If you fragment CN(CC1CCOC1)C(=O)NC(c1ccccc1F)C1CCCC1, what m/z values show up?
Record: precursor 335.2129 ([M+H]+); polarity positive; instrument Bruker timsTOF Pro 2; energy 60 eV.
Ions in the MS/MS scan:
Ion m/z,relative abundance,label
135.061,8,C9H8F+
133.045,2,C9H6F+
116.107,5,C6H14NO+
115.054,4,C9H7+
109.045,100,C7H6F+
83.029,9,
